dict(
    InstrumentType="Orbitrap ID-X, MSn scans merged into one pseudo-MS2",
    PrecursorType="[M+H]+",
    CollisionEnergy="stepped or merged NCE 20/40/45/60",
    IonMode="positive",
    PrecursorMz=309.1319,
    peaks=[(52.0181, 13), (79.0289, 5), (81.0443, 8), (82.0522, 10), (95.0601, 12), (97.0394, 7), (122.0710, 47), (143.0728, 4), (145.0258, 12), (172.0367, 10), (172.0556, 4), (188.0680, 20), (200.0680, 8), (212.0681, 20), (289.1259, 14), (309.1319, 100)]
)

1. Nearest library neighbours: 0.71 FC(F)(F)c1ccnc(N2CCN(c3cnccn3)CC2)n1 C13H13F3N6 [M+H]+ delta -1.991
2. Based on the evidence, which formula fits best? C15H15F3N4
3. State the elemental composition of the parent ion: C15H16F3N4+
4. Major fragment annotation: 212.0681 C11H9F3N+; 188.0680 C9H9F3N+; 122.0710 C6H8N3+
5. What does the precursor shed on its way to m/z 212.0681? C4H7N3
6. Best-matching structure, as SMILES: FC(F)(F)c1cccc(N2CCN(c3cnccn3)CC2)c1
7. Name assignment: 2-{4-[3-(trifluoromethyl)phenyl]piperazin-1-yl}pyrazine
